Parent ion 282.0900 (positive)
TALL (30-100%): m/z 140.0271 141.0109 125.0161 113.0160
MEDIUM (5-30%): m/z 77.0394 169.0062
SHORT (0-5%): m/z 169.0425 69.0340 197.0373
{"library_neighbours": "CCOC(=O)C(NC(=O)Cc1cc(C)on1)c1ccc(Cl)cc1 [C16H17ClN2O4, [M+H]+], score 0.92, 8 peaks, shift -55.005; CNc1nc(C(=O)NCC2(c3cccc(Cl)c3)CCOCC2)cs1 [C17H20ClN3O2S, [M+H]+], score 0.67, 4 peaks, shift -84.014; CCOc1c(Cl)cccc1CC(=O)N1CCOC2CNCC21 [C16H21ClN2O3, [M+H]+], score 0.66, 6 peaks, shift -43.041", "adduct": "[M+H]+", "formula": "C14H16ClNO3", "fragments": "141.0109 C7H6ClO+; 140.0271 C7H7ClN+; 125.0161 C7H6Cl+; 113.0160 C6H6Cl+; 77.0394 C6H5+", "smiles": "CCOC(=O)C(NC(=O)C1CC1)c1ccc(Cl)cc1", "instrument": "Bruker timsTOF Pro 2", "collision_energy": "40 eV", "ccs": "164.6"}
